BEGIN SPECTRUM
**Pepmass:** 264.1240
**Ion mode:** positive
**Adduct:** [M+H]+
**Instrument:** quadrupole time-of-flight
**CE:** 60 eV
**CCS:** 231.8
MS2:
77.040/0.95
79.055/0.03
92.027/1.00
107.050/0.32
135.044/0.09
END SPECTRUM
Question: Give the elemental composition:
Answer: C14H17NO4
Question: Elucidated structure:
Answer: COc1cccc(C(=O)N2CCC(C)(C(=O)O)C2)c1
Question: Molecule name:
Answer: 1-(3-methoxybenzoyl)-3-methylpyrrolidine-3-carboxylic acid
